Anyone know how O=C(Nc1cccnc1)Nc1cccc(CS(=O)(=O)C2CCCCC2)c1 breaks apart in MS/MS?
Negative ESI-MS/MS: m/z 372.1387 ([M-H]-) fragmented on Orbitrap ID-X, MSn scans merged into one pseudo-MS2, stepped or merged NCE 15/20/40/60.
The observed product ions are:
41.9984 4 [CNO-], 47.9674 11 [OS-], 63.9622 63 [O2S-], 64.9699 3 [HO2S-],
93.0454 41 [C5H5N2-], 105.0583 4 [C7H7N-], 132.0453 23 [C8H6NO-], 147.0483 56 [C6H11O2S-],
194.9994 10 [C8H5NO3S-], 196.0072 6 [C8H6NO3S-], 252.1061 100 [C13H18NO2S-], 278.0853 87 [C14H16NO3S-],
296.0960 3, 372.1388 18 [C19H22N3O3S-]
